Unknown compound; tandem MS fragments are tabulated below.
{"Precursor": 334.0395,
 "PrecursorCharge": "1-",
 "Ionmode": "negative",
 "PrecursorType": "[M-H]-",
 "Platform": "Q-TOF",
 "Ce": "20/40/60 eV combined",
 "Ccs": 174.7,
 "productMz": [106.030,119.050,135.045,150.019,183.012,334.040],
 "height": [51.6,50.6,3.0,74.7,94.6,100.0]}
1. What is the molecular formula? C15H13NO6S
2. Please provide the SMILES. O=C(O)c1ccc(NS(=O)(=O)c2ccc3c(c2)COC3)c(O)c1
3. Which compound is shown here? 4-(1,3-dihydro-2-benzofuran-5-sulfonamido)-3-hydroxybenzoic acid
